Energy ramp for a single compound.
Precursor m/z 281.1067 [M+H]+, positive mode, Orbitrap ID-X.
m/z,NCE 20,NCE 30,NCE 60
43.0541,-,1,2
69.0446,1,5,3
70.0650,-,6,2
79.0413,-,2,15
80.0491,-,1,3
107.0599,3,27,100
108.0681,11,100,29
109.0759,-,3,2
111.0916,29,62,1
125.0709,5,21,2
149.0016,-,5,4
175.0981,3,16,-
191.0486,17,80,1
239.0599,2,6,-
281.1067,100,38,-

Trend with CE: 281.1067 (C12H17N4O2S+) dominant early, 107.0599 (C6H7N2+) dominant late.
Q: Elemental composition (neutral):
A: C12H16N4O2S
Q: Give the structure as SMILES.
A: CC(C)n1cnc(S(=O)(=O)N(C)c2cccnc2)c1
